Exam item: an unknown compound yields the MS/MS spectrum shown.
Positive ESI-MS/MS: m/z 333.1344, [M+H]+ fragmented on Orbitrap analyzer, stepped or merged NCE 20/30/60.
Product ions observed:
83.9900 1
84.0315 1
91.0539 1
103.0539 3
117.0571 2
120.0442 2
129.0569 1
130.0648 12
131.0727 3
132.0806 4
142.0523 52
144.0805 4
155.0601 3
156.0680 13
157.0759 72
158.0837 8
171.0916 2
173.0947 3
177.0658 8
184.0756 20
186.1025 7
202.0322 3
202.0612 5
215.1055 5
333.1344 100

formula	C19H16N4O2
smiles	Cn1cc(C=NNC(=O)COc2ccccc2C#N)c2ccccc21
